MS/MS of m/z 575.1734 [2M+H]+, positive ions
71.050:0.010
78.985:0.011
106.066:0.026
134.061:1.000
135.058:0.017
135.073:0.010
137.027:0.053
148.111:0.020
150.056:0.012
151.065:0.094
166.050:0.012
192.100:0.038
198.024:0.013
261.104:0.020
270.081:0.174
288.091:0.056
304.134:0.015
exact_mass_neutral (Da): 287.0827
Molecular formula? C12H17NO5S
Formula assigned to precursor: C24H35N2O10S2+
Deduced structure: COC(C)CS(=O)(=O)Nc1ccc(C(=O)O)cc1C
Instrument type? Bruker timsTOF Pro 2
Collision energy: 40 eV
Collision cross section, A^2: 220.7
